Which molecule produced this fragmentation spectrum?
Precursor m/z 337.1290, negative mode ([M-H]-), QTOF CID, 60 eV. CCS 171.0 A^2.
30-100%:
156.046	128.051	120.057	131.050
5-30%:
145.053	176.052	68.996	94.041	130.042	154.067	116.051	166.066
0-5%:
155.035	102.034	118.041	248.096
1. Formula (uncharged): C16H17F3N4O
2. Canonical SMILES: FC(F)(F)C(NC(=O)C1CCc2[nH]nnc2C1)c1cccc(C)c1
